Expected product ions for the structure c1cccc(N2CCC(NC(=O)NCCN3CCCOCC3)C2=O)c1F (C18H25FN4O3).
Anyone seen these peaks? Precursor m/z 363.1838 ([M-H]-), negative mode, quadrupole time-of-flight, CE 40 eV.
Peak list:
110.0413=48 = C6H5FN-; 117.0455=12
136.0564=8 = C8H7FN-; 148.0567=10 = C9H7FN-
173.0723=7 = C10H9N2O-; 197.1296=5 = C10H17N2O2-
212.1401=13 = C10H18N3O2-; 225.1125=100 = C13H13N4-
252.1356=8 = C12H18N3O3-; 298.1558=8 = C17H20N3O2-
343.1788=8 = C18H23N4O3-; 363.1833=18 = C18H24FN4O3-
Collision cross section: 186.4
